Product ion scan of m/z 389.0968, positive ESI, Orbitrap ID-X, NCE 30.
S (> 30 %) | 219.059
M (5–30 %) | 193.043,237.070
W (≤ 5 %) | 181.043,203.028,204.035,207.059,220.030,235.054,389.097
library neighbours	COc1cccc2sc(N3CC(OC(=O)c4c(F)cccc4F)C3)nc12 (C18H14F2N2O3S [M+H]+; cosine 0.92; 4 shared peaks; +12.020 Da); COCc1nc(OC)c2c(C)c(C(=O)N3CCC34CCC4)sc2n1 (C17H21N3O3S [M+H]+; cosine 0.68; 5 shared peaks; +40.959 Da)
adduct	[M+H]+
formula	C19H17FN2O4S
fragments	219.059 C11H11N2OS+, 204.035 C10H8N2OS+, 193.043 C9H9N2OS+
groups	ester; methoxy; benzene ring; thiazole; aryl fluoride
smiles	COc1cccc2sc(N3CC(OC(=O)COc4ccc(F)cc4)C3)nc12
